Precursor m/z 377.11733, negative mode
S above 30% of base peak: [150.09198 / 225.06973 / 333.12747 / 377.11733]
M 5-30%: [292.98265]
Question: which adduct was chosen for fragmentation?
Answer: [M-H]-
Question: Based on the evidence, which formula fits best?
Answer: C18H22N2O5S
Question: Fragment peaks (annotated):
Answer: 333.12747 C17H21N2O3S-; 225.06973 C10H13N2O2S-; 150.09198 C9H12NO-
Question: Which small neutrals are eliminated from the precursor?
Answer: CO2 (carbon dioxide) to 333.12747
Question: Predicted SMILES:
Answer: CC1=C(C(=O)N2CCN(S(=O)(=O)c3ccc(C(=O)O)cc3)CC2)CCC1
Question: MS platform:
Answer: Orbitrap ID-X
Question: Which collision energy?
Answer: NCE 20%
